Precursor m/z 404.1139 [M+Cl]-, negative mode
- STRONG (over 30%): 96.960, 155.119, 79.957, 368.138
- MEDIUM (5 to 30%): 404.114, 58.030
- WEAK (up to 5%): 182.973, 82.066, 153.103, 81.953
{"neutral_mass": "369.1455", "formula": "C17H24ClN3O4", "fragments": "368.138 C17H23ClN3O4-, 155.119 C8H15N2O-, 58.030 C2H4NO-", "rdbe": "7", "smiles": "COc1cc(NC(=O)N2CCCC(CNC(C)=O)C2)c(OC)cc1Cl", "instrument": "Orbitrap ID-X, MSn scans merged into one pseudo-MS2", "collision_energy": "NCE 15/20/40/60 merged"}
